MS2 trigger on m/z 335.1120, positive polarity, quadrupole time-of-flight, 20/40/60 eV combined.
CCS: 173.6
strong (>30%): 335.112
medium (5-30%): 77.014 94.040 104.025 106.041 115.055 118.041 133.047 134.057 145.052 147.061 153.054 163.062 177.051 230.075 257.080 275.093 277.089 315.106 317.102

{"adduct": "[M+H]+", "formula": "C16H13F3N4O", "rdbe": "11", "smiles": "N#Cc1cnc(N2CC(O)CC2c2ccccc2C(F)(F)F)cn1"}
